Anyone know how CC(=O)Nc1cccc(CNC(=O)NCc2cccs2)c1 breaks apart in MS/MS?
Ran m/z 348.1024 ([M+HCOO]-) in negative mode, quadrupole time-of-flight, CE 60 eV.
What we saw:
small peaks (<5%): 117.0448 [C7H5N2-]; 132.0447 [C8H6NO-]; 147.0559 [C8H7N2O-]. mid-size peaks (5-30%): 92.0490 [C6H6N-]; 112.9859; 118.0299 [C7H4NO-]; 119.0614 [C7H7N2-]; 134.0616 [C8H8NO-]; 147.0597; 147.0692 [C9H9NO-]; 163.0883 [C9H11N2O-]; 189.0657 [C10H9N2O2-]. big peaks (>30%): 82.9950 [C4H3S-]; 121.0759 [C7H9N2-].
CCS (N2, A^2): 181.7
